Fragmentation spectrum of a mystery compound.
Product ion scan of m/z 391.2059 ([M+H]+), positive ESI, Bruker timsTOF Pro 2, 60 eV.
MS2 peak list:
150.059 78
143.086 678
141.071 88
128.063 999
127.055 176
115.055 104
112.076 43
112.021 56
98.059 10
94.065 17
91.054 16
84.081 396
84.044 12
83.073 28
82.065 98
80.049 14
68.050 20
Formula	C21H30N2O3S
Smiles	c1cccc2c1C1CCC2CN1C(=O)C1CCN(S(=O)(=O)CCCC)CC1
Name	(1S,8S)-9-[1-(butane-1-sulfonyl)piperidine-4-carbonyl]-9-azatricyclo[6.2.2.0,2,7]dodeca-2,4,6-triene
